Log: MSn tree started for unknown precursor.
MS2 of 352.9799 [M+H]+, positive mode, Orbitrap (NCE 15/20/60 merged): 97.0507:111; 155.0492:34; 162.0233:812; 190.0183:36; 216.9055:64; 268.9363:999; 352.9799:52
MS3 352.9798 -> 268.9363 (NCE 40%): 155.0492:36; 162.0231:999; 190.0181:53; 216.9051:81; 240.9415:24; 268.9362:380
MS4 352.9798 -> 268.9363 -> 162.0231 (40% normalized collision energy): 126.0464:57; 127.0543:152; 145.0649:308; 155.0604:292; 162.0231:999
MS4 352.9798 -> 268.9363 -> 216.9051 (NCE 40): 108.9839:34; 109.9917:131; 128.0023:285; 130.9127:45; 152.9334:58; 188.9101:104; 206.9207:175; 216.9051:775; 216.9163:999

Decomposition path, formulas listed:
C13H11BrClN4O+ -(C2H4N4)-> C11H7BrClO+ -(CBrO)-> C10H7Cl+
C13H11BrClN4O+ -(C2H4N4)-> C11H7BrClO+ -(C4H4)-> C7H3BrClO+
1. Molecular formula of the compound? C13H10BrClN4O
2. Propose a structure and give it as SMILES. c1cc(Br)cc(Cl)c1-c1ccc(CNc2ncn[nH]2)o1
